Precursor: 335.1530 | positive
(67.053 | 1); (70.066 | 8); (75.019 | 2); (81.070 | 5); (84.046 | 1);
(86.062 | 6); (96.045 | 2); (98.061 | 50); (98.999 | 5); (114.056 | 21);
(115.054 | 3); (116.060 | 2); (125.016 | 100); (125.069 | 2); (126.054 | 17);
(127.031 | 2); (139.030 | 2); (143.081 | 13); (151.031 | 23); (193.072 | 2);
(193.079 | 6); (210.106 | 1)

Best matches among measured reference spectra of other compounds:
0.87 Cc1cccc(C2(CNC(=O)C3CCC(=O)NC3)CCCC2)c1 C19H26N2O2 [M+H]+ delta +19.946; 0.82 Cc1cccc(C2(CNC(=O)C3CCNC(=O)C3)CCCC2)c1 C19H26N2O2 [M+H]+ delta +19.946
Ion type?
[M+H]+
What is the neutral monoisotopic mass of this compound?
334.1448
Give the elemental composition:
C18H23ClN2O2
Output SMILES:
C1(NC(=O)C2CCC(=O)NC2)CCCC(c2cccc(Cl)c2)C1
Which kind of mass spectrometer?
Bruker timsTOF Pro 2
Which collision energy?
40 eV
Collision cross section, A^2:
188.0
